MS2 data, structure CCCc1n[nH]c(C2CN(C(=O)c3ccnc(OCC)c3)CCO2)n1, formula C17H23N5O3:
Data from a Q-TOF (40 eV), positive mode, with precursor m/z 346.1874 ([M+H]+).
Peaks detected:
Major | 150.056 [C8H8NO2+], 219.124, 94.029 [C5H4NO+], 122.024 [C6H4NO2+], 247.120
Moderate | 254.092, 122.060 [C7H8NO+], 165.067 [C8H9N2O2+], 247.155, 275.150, 193.097 [C10H13N2O2+], 235.108 [C12H15N2O3+], 179.129 [C9H15N4+], 229.109, 202.099, 154.098 [C7H12N3O+]
CCS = 187.0
